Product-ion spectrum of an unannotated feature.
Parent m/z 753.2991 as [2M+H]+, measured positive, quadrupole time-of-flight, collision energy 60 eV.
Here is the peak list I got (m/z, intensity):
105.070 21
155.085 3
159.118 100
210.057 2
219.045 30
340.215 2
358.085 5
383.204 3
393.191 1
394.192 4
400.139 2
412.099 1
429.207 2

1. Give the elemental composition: C19H24N2O4S
2. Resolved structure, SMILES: c1cc(C)cc(C2(NC(=O)c3coc(S(=O)(=O)N(C)C)c3)CCCC2)c1
